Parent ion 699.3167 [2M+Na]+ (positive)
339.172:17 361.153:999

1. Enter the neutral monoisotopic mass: 338.1630
2. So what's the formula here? C20H22N2O3
3. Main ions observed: 361.153 C20H22N2NaO3+
4. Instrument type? Bruker timsTOF Pro 2
5. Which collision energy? 20 eV
6. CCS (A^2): 252.5
